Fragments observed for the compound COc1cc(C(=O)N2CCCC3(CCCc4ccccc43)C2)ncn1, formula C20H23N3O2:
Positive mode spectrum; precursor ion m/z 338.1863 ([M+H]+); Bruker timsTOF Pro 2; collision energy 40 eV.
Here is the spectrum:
[mz:91.055 ab:0.213 [C7H7+], mz:109.040 ab:0.331 [C5H5N2O+], mz:115.055 ab:0.134 [C9H7+], mz:117.070 ab:0.705 [C9H9+], mz:128.062 ab:0.331 [C10H8+], mz:129.070 ab:0.770 [C10H9+], mz:131.086 ab:1.000 [C10H11+], mz:137.035 ab:0.308 [C6H5N2O2+], mz:143.086 ab:0.813 [C11H11+], mz:154.062 ab:0.093 [C6H8N3O2+], mz:157.102 ab:0.151 [C12H13+], mz:166.062 ab:0.416 [C7H8N3O2+]]
